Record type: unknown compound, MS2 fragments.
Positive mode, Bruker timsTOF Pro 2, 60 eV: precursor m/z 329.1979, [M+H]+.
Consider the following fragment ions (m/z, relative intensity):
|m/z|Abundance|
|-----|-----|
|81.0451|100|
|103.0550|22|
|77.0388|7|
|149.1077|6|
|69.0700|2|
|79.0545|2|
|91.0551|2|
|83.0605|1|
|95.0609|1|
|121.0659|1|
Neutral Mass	328.1899
Precursor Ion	C18H25N4O2+
Fragments	149.1077 C9H13N2+, 103.0550 C8H7+, 81.0451 C4H5N2+, 77.0388 C6H5+
Diagnostic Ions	77.0388 = phenyl
Formula	C18H24N4O2
Rdbe	9
Groups	alcohol; urea; benzene ring; pyrazole
Smiles	C1(n2ccc(CNC(=O)NC(CO)c3ccccc3)n2)CCCC1
